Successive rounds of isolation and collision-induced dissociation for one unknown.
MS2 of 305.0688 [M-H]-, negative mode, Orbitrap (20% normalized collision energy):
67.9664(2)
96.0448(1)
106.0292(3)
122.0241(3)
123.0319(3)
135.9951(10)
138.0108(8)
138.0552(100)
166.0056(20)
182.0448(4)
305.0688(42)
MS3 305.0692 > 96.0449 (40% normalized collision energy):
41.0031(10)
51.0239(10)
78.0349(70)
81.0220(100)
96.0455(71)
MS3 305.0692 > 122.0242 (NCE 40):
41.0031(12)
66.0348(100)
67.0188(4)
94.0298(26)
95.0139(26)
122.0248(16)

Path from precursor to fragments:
C15H14ClN2O3- -(C10H8ClNO2)-> C5H6NO-
C15H14ClN2O3- -(C9H10ClNO)-> C6H4NO2-
formula: C15H15ClN2O3
smiles: COc1cn(C)c(C(=O)NCc2ccc(Cl)cc2)cc1=O
